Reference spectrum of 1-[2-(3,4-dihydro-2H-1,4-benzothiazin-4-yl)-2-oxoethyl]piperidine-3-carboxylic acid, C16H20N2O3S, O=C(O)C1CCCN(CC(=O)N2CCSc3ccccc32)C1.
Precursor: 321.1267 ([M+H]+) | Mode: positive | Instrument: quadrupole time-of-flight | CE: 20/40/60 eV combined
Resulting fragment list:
strong (>30%): 142.0869 [C7H12NO2+] 321.1275 [C16H21N2O3S+]
medium (5-30%): 99.0446 [C5H7O2+] 124.0761 [C7H10NO+]
weak (<5%): 84.0812 [C5H10N+] 96.0811 [C6H10N+]
Ion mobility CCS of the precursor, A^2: 174.9
